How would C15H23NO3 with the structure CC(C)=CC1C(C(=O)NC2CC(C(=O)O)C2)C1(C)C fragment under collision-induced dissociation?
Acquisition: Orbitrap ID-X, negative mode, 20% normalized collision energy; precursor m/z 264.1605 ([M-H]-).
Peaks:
# mass,Relative intensity,annotation
114.0556,10.5,C5H8NO2-
130.0657,3.2,C9H8N-
149.0964,3.6,C10H13O-
264.1606,100.0,C15H22NO3-
